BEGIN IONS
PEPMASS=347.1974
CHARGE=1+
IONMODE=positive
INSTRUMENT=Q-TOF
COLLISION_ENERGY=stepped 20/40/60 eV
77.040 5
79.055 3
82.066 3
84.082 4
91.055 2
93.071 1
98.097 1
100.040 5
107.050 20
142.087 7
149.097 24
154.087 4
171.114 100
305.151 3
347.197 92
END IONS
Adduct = [M+H]+
Diagnostic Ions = 77.040 = phenyl
Formula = C19H26N2O4
Rdbe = 8
Groups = amide, carbamate, benzene ring, pyrrolidine
Smiles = CCCOc1cccc(CC(=O)N2CCC(CN3CCOC3=O)C2)c1
